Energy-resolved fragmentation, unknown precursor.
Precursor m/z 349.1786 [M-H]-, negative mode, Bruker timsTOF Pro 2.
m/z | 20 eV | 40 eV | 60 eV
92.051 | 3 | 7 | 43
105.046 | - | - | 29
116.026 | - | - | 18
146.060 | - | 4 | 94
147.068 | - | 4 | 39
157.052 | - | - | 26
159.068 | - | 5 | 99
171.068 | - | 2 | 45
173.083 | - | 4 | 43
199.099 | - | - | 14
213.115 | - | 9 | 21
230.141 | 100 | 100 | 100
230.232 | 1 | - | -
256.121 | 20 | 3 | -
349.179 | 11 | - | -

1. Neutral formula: C19H22N6O
2. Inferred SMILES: Cc1nc(N2CCC(NC(=O)Nc3ccccc3)CC2)c2cc[nH]c2n1
3. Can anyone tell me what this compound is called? 3-(1-{2-methyl-7H-pyrrolo[2,3-d]pyrimidin-4-yl}piperidin-4-yl)-1-phenylurea
